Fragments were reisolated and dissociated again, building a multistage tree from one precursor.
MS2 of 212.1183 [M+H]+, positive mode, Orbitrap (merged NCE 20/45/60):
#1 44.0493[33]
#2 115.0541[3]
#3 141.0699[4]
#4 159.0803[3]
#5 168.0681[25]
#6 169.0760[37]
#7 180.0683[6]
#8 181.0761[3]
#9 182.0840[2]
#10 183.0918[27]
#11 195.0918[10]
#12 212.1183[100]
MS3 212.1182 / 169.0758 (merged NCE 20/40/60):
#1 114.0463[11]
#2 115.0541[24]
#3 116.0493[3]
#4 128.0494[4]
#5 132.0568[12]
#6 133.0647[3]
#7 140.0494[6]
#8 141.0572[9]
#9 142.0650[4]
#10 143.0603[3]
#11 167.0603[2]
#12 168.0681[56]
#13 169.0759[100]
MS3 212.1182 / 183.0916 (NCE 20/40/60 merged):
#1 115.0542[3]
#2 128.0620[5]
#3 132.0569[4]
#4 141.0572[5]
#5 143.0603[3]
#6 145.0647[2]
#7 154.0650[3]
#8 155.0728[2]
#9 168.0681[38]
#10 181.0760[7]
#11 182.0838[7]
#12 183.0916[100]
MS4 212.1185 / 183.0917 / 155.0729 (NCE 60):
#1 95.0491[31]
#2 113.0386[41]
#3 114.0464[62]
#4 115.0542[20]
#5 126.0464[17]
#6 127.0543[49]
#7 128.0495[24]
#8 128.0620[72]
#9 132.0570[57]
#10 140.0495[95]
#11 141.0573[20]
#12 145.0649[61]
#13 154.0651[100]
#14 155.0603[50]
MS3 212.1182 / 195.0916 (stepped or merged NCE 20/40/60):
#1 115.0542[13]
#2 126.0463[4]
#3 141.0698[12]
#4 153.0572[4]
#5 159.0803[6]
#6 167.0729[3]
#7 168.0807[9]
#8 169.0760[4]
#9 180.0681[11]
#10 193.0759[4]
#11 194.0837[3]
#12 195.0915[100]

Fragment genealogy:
C13H14N3+, minus C2H5N gives C11H9N2+
C13H14N3+, minus CH3N gives C12H11N2+, minus CH2N gives C11H9N+
C13H14N3+, minus H3N gives C13H11N2+
{"formula": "C13H13N3", "smiles": "c1cnc2cc3c(cc2n1)C1CNCC3C1", "name": "Varenicline"}
